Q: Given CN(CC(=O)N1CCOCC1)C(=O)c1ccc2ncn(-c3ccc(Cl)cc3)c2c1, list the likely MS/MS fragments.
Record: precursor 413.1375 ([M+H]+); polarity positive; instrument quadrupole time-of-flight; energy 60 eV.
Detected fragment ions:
192.0692 11
200.0272 15
227.0382 19 C13H8ClN2+
228.0453 100
241.0536 8
255.0362 25
257.0443 4
283.0606 3
284.0594 11 C15H11ClN3O+
298.0751 9 C16H13ClN3O+
Collision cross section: 205.3
